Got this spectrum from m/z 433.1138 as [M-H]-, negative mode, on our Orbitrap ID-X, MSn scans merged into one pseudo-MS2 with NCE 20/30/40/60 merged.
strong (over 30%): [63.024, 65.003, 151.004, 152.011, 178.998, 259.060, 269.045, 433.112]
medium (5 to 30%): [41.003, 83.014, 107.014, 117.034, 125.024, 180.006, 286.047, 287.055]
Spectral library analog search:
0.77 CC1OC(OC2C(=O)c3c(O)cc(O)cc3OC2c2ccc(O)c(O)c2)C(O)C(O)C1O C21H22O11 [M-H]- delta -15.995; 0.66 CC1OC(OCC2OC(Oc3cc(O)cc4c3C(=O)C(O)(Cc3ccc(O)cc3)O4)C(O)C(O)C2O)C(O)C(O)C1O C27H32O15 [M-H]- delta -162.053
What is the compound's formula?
C21H22O10
MS2 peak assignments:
269.045 C15H9O5-; 178.998 C8H3O5-; 152.011 C7H4O4-; 151.004 C7H3O4-; 63.024 C5H3-
Product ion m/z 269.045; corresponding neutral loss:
C6H12O5
Is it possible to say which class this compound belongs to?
Flavonoid glycosides
Predicted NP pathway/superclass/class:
Shikimates and Phenylpropanoids > Flavonoids
Substance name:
Engeletin
Annotated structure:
CC1OC(OC2C(=O)c3c(O)cc(O)cc3OC2c2ccc(O)cc2)C(O)C(O)C1O
Which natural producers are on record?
Vitis vinifera, Smilax glabra, Smilax china, Engelhardia roxburghiana, among others
